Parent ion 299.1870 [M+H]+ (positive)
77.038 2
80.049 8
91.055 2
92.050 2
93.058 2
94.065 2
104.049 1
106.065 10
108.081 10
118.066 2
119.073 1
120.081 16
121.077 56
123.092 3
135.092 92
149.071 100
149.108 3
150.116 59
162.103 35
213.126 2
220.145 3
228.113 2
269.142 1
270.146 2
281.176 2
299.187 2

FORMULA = C17H22N4O
FRAGMENTS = 150.116 C9H14N2+, 149.071 C8H9N2O+, 135.092 C8H11N2+
GROUPS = amide, pyridine, pyrazole
SMILES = c1cc(C(CC)N(C)C(=O)c2cc3n(n2)CCCC3)ccn1
NAME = N-methyl-N-[1-(pyridin-4-yl)propyl]-4H,5H,6H,7H-pyrazolo[1,5-a]pyridine-2-carboxamide
INSTRUMENT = Bruker timsTOF Pro 2
COLLISION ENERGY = 40 eV
CCS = 179.6
